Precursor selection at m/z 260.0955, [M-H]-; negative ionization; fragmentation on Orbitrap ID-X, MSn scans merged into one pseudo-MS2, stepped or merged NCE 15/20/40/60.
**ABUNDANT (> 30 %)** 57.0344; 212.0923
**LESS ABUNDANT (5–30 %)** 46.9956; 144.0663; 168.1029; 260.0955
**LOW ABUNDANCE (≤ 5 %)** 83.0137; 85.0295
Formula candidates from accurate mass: C12H12FN5O (+0.7 ppm), C14H16ClN3 (-1.9 ppm), C12H20FNS2 (+2.5 ppm), C11H19NO4S (-2.7 ppm); 6 CHNOPSFCl formulas within 5 ppm. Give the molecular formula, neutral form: C11H19NO4S. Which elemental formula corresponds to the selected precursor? C11H18NO4S-. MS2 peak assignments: 212.0923 C10H14NO4-, 57.0344 C3H5O-, 46.9956 CH3S-. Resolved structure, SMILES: C(C(=O)O)C1COCCN1C(=O)C(C)CSC.
